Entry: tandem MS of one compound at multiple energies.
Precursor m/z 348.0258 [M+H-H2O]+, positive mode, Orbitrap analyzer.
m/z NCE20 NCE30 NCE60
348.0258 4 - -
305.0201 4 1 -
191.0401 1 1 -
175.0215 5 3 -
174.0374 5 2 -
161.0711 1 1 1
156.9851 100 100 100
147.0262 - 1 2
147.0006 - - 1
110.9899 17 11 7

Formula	C17H13ClFNO3S
Smiles	O=C(NCC(O)c1ccc(-c2ccsc2)o1)c1c(F)cccc1Cl
